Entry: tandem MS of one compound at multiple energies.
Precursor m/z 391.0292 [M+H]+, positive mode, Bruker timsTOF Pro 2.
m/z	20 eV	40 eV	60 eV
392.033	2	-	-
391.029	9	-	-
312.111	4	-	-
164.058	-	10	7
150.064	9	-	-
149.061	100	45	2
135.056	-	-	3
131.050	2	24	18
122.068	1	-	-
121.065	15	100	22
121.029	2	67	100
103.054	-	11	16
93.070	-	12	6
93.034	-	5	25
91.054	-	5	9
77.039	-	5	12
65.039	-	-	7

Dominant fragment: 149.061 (C9H9O2+) at low energy, 121.029 (C7H5O2+) at high energy.
Which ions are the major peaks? 164.058 C8H8N2O2+, 149.061 C9H9O2+, 131.050 C9H7O+, 121.065 C8H9O+, 121.029 C7H5O2+, 103.054 C8H7+, 93.070 C7H9+, 93.034 C6H5O+. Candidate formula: C17H15BrN2O4. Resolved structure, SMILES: CCOc1ccccc1C(=O)Nc1cc2c(cc1Br)NC(=O)CO2.
